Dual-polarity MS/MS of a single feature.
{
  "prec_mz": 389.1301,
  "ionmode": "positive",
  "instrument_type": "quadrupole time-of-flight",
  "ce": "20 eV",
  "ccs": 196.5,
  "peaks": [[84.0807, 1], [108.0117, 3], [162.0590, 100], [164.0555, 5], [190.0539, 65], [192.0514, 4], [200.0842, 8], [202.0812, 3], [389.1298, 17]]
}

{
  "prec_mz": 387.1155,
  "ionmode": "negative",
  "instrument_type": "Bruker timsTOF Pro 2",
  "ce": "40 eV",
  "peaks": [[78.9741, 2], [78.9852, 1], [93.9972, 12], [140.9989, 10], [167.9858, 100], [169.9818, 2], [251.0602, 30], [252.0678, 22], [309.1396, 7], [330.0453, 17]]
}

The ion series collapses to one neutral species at 388.1228 from 389.1301 as [M+H]+, 388.1228 from 387.1155 as [M-H]-.
Question: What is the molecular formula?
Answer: C17H25ClN2O4S
Question: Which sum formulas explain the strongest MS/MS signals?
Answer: from the [M-H]- precursor, 330.0453 C13H15ClN2O4S-, 309.1396 C16H22ClN2O2-, 251.0602 C12H12ClN2O2-, 167.9858 C7H3ClNO2-, 93.9972 CH4NO2S-
Question: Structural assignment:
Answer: CC(C)COc1ccc(NC(=O)C2CCN(S(C)(=O)=O)CC2)cc1Cl
